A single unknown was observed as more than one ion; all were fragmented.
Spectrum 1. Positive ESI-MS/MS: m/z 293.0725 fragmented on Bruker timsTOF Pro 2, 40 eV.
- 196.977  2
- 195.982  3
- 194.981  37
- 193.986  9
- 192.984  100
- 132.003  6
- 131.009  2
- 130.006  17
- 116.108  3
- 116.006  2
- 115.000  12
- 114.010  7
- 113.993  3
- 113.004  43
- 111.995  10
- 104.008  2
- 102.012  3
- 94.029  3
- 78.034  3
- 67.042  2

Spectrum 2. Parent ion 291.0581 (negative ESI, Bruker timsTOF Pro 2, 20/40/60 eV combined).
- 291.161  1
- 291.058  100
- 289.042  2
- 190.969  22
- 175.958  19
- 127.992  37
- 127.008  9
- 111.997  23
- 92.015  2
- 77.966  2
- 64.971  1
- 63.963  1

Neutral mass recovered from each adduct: 292.0652 from 293.0725 as [M+H]+, 292.0654 from 291.0581 as [M-H]-.
Formula:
C11H17ClN2O3S
List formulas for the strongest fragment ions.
from the [M-H]- precursor, 190.969 C5H4ClN2O2S-, 175.958 C5H3ClNO2S-, 111.997 C5H3ClN-
Give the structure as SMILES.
CCC(C)C(CO)NS(=O)(=O)c1cncc(Cl)c1
